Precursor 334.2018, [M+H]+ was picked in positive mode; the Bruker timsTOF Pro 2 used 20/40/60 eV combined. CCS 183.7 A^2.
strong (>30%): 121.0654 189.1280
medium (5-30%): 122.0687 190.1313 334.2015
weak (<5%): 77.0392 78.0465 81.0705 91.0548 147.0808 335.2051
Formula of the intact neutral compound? C19H27NO4
Which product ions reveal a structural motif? 77.0392 = phenyl
Inferred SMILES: COc1ccc(C2(C(=O)NCC3COCCO3)CCCCC2)cc1
